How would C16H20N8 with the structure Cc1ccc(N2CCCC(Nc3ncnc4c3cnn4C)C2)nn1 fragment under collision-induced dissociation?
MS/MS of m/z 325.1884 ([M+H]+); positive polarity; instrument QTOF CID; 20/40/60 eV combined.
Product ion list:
93.045 (3) C5H5N2+ | 95.061 (4) C5H7N2+ | 107.061 (2) C6H7N2+ | 110.072 (3) C5H8N3+ | 122.072 (23) C6H8N3+ | 133.053 (5) C6H5N4+ | 134.072 (8) C7H8N3+ | 148.088 (20) C8H10N3+ | 150.078 (2) C6H8N5+ | 162.078 (3) C7H8N5+ | 174.078 (16) C8H8N5+ | 176.119 (52) C10H14N3+ | 188.094 (5) C9H10N5+ | 216.125 (51) C11H14N5+ | 325.189 (100) C16H21N8+
